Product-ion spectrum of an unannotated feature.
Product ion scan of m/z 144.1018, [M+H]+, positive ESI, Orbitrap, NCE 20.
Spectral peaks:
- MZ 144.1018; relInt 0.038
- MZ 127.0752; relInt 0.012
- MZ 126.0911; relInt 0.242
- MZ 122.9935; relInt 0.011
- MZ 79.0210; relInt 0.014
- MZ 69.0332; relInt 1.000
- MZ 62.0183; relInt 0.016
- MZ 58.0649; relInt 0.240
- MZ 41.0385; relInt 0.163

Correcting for [M+H]+, the parent compound comes out at 144.1018 - 1.0073 = 143.0945 Da.
Formula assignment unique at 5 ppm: C7H13NO2 (err -0.7 ppm, RDBE 2).
Annotated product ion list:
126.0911 C7H12NO+, loss of water (H2O)
69.0332 C4H5O+, loss of C3H9NO
58.0649 C3H8N+, loss of C4H6O2
41.0385 C3H5+, loss of C4H9NO2
Matched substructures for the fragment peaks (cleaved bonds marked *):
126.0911 *C(C)CNC(=O)C(=C)C
69.0332 *C(=O)C(=C)C
58.0649 *NCC(*)C
Annotated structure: N-(2-Hydroxypropyl)methacrylamide (C7H13NO2), C=C(C)C(=O)NCC(C)O
